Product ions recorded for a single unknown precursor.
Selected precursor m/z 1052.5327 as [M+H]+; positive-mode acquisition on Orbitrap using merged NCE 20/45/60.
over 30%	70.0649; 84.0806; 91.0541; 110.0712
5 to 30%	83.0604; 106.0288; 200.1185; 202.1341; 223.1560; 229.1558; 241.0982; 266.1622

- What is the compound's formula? C52H69N13O11
- Assigned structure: CCC(C)C(NC(=O)C1CCCN1C(=O)C(Cc1cnc[nH]1)NC(=O)C(CCCCNC(=O)C(CCCN=C(N)N)NC(=O)OCc1ccccc1)NC(=O)C(Cc1ccc(O)cc1)NC(=O)c1cccnc1)C(=O)O
